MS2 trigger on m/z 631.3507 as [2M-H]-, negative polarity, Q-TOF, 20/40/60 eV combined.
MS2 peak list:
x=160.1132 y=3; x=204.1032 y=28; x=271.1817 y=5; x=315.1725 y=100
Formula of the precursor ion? C36H47N4O6-. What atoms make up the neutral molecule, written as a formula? C18H24N2O3. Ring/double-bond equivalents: 8. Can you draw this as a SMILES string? CC1CC1CNC(=O)N1CCC(c2ccccc2C(=O)O)CC1.
